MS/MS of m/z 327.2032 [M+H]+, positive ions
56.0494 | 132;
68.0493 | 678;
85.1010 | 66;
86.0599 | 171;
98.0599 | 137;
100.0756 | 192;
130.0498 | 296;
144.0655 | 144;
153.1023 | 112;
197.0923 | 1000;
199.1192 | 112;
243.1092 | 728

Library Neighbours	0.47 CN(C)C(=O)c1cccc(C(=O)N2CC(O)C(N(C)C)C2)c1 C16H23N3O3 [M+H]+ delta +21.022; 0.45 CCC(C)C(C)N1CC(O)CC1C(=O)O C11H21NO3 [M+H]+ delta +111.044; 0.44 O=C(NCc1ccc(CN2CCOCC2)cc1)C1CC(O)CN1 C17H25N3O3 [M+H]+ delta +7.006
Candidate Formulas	C15H26N4O4 (+1.6 ppm), C18H25F3N2 (-3.2 ppm), C14H31ClN2O4 (-4.0 ppm); 12 CHNOPSFCl formulas within 5 ppm
Formula	C15H26N4O4
Precursor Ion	C15H27N4O4+
Fragments	243.1092 C9H15N4O4+; 144.0655 C6H10NO3+; 130.0498 C5H8NO3+; 100.0756 C5H10NO+; 98.0599 C5H8NO+; 86.0599 C4H8NO+; 68.0493 C4H6N+; 56.0494 C3H6N+
Smiles	CC(C)CC(C)OC(=O)N1CCOC(Cn2cc(CO)nn2)C1
Instrument	Orbitrap ID-X
Collision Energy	NCE 20%
